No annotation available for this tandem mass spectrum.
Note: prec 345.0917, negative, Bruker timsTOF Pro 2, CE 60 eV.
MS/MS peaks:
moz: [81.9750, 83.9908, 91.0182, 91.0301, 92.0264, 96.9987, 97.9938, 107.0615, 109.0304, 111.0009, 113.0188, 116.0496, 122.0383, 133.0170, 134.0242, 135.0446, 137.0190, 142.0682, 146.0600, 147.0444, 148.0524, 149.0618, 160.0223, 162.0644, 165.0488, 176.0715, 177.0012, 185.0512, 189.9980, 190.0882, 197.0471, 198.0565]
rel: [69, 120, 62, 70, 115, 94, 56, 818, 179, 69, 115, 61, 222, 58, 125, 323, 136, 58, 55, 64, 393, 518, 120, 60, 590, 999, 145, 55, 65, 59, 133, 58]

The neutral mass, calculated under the [M-H]- assumption, is 345.0917 + 1.0073 = 346.0990 Da.
Of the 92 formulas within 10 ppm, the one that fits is C17H18N2O4S (+0.7 ppm, RDBE 10).
The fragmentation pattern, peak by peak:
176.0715 C10H10NO2-, loss of C7H7NO2S
165.0488 C8H9N2S-, loss of C9H8O4
149.0618 C9H9O2-, loss of C8H8N2O2S
148.0524 C9H8O2-, loss of C8H9N2O2S
137.0190 C6H5N2S-, loss of C11H12O4
135.0446 C8H7O2-, loss of C9H10N2O2S
122.0383 C7H6O2-, loss of C10H11N2O2S
109.0304 C6H5O2-, loss of C11H12N2O2S
83.9908 C3H2NS-, loss of C14H15NO4
Annotated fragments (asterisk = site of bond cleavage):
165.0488 *c1csc(CN2CCCC2*)n1
149.0618 *C(*)c1cccc2c1OCCO2
148.0524 *C(*)c1cccc2c1OCCO2
135.0446 *c1cccc2c1OCCO2
Confirmed: O=C(O)c1csc(CN2CCCC2c2cccc3c2OCCO3)n1 (C17H18N2O4S).
Without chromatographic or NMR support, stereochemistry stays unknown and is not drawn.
